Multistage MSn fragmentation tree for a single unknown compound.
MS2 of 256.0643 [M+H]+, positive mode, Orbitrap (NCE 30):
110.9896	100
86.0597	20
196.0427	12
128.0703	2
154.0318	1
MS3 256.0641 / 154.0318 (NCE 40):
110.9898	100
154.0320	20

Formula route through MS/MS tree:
C11H14NO4S+, minus C4H6O3 gives C7H8NOS+
{"formula": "C11H13NO4S", "smiles": "O=C(O)CC1COCCN1C(=O)c1ccsc1"}
